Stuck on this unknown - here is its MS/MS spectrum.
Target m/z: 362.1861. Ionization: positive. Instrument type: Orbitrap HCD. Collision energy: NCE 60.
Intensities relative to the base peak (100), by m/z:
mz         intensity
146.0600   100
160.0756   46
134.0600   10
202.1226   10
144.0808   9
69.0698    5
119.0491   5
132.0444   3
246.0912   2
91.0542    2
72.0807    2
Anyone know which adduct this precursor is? [M+H]+
From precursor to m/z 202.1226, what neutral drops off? C9H8N2O
Substructure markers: 91.0542 = benzyl/tropylium
Predicted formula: C22H23N3O2
What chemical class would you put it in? Carboxylic acids and derivatives / Amino acids, peptides, and analogues
Tentative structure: CC(C)CC(C(=O)Nc1cccc2[nH]ccc12)N1Cc2ccccc2C1=O
